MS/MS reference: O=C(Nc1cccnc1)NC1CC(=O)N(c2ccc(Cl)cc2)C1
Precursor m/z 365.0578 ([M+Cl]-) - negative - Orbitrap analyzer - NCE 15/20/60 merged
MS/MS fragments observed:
<msms>
  <peak mz="41.9980" intensity="60" assignment="CNO-"/>
  <peak mz="93.0449" intensity="42"/>
  <peak mz="136.0507" intensity="100"/>
  <peak mz="192.0211" intensity="43"/>
  <peak mz="329.0793" intensity="38"/>
  <peak mz="365.0551" intensity="19"/>
</msms>
